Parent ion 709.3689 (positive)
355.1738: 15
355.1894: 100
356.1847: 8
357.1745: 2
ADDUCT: [2M+H]+
NEUTRAL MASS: 354.1804
FORMULA: C18H22N6O2
SMILES: CN1CCC(n2nnc3c2CC(c2nc(-c4ccco4)no2)CC3)CC1
NAME: 6-[3-(furan-2-yl)-1,2,4-oxadiazol-5-yl]-1-(1-methylpiperidin-4-yl)-4,5,6,7-tetrahydro-1H-1,2,3-benzotriazole
INSTRUMENT: Bruker timsTOF Pro 2
COLLISION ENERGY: 40 eV
CCS: 267.2
